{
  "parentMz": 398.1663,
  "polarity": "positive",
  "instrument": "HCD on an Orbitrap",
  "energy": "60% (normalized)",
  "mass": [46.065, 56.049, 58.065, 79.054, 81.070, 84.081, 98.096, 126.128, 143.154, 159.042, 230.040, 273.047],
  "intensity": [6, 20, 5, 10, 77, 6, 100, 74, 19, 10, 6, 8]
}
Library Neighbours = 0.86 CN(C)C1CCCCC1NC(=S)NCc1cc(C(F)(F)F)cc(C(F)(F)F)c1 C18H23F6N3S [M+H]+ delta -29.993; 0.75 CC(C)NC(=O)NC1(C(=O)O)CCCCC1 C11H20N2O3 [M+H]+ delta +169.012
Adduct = [M+H]+
Neutral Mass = 397.1589
Formula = C17H21F6N3O
Fragments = 230.040 C8H6F6N+, 143.154 C8H19N2+, 126.128 C8H16N+, 98.096 C6H12N+, 81.070 C6H9+, 79.054 C6H7+, 56.049 C3H6N+, 46.065 C2H8N+
Smiles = c1(NC(=O)NC2CCCCC2N(C)C)cc(C(F)(F)F)cc(C(F)(F)F)c1
